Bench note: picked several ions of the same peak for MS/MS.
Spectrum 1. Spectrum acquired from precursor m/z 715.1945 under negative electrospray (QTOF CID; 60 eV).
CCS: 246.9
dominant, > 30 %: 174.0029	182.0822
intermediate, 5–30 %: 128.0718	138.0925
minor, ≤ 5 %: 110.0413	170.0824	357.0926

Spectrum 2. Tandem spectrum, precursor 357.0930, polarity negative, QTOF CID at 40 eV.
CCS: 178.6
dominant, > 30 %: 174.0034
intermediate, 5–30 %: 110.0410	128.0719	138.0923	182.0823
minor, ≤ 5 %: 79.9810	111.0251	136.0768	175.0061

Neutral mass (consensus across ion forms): 358.1009 from 715.1945 as [2M-H]-; 358.1003 from 357.0930 as [M-H]-
Identify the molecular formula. C15H19FN2O5S. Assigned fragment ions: from the [2M-H]- precursor, 182.0822 C9H12NO3-; 174.0029 C6H5FNO2S-; 138.0925 C8H12NO-; 128.0718 C6H10NO2-. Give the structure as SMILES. c1cc(F)ccc1S(=O)(=O)NCCC(=O)NC(CC1CC1)C(=O)O.
